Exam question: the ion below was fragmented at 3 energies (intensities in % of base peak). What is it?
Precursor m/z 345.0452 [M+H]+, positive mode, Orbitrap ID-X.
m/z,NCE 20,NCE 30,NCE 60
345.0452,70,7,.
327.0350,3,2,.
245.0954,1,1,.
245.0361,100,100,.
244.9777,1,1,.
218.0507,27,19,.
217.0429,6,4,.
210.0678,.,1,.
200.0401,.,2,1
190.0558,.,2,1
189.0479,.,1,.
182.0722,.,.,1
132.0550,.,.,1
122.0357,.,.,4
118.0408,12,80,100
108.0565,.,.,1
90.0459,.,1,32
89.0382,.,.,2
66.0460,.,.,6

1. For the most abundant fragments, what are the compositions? 245.0361 C14H10ClO2+; 218.0507 C11H10N2OS+; 90.0459 C7H6+
2. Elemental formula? C17H13ClN2O2S
3. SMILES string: O=C(Nc1nccs1)c1ccc(COc2ccc(Cl)cc2)cc1
